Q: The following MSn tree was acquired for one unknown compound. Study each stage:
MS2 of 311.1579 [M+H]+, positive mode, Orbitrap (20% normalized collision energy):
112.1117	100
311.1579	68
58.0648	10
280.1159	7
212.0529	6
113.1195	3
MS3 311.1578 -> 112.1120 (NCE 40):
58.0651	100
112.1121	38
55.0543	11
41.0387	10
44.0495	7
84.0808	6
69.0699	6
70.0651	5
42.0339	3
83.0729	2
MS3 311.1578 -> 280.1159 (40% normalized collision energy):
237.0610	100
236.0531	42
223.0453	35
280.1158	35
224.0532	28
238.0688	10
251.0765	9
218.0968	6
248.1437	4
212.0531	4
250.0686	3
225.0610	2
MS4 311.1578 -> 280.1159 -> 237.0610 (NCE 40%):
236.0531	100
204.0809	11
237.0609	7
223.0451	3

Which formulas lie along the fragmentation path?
C19H23N2S+ -(C12H9NS)-> C7H14N+
C19H23N2S+ -(CH5N)-> C18H18NS+ -(C3H7)-> C15H11NS+
formula	C19H22N2S
class	Phenothiazines
smiles	CN1CCCC(CN2c3ccccc3Sc3ccccc32)C1
name	Pecazine
